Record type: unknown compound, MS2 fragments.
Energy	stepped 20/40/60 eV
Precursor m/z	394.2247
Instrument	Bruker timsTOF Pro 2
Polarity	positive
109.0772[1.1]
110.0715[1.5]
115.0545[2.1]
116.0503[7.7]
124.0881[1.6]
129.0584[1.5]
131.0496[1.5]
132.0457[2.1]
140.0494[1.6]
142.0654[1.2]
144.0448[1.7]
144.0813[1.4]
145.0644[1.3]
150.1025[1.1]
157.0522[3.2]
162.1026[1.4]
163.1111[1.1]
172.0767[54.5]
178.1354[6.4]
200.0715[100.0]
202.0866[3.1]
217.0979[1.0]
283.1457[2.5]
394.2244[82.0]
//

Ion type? [M+H]+
Give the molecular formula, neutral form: C22H27N5O2
SMILES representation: Cc1nc2cc(OC)ccc2cc1C(=O)NC1CCCN(c2cc(C)nn2C)C1
